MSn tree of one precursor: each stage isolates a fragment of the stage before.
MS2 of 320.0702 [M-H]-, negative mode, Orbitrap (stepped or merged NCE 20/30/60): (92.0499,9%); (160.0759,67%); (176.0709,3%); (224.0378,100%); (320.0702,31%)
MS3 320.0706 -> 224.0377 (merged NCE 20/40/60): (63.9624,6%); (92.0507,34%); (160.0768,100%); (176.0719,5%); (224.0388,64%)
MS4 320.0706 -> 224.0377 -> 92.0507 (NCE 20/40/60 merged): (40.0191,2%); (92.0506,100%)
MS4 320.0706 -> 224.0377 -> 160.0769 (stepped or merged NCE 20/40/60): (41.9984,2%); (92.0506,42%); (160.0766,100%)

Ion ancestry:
C14H14N3O4S- -(C4H4N2O)-> C10H10NO3S- -(C4H4O3S)-> C6H6N-
C14H14N3O4S- -(C4H4N2O)-> C10H10NO3S- -(O2S)-> C10H10NO-
Formula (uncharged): C14H15N3O4S. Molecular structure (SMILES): Cc1cc(NS(=O)(=O)c2ccc(NC(=O)C3CC3)cc2)no1.
